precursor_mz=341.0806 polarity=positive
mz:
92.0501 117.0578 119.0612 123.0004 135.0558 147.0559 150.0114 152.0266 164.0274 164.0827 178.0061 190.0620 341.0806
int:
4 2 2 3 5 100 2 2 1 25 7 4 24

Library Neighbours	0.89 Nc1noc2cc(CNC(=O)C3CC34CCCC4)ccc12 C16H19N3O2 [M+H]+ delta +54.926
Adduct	[M+H]+
Formula	C17H13ClN4O2
Smiles	N(Cc1ccc2[nH]c(=O)[nH]c2c1)C(=O)c1cc2ccc(Cl)cc2[nH]1
Instrument	Bruker timsTOF Pro 2
Collision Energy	20/40/60 eV combined
Ccs	197.1
